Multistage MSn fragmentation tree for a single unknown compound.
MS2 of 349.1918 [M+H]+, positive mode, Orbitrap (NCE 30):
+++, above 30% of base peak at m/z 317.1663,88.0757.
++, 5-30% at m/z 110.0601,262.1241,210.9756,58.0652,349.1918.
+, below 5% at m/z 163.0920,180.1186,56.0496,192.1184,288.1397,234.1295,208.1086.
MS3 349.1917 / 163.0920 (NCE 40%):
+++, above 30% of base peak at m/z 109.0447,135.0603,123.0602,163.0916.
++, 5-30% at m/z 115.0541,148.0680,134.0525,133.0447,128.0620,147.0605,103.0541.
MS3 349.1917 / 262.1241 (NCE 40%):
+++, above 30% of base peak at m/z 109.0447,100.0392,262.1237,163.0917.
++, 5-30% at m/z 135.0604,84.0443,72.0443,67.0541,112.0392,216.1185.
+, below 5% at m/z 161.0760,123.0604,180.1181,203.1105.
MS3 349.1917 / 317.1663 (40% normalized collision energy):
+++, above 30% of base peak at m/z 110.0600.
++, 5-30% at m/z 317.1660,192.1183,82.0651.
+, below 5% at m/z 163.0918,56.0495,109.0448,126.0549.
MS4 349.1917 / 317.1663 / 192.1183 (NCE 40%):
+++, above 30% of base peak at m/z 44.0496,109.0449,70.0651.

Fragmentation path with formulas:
C19H26FN2O3+, minus C8H14N2O3 gives C11H12F+
C19H26FN2O3+, minus C4H9NO gives C15H17FNO2+
C19H26FN2O3+, minus CH4O gives C18H22FN2O2+, minus C6H7NO2 gives C12H15FN+
So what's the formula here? C19H25FN2O3. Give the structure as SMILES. COCCN1CC(C(=O)N2CCCC2Cc2cccc(F)c2)CC1=O.
